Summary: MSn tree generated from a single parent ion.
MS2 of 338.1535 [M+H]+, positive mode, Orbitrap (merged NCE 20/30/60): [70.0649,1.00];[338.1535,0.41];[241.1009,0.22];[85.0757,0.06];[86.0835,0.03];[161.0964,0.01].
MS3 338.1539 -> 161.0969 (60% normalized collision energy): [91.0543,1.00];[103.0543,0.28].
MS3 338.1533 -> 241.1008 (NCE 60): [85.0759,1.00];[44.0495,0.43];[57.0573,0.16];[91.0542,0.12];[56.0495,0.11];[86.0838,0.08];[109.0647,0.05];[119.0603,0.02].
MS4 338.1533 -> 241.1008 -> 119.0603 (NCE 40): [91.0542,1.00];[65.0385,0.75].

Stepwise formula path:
C16H24N3O3S+ -(C5H7NO)-> C11H17N2O2S+ -(C4H10O2S)-> C7H7N2+
- What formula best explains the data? C16H23N3O3S
- Any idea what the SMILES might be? Cc1ccc(S(=O)(=O)N2CCN(C(=O)C3CCCN3)CC2)cc1
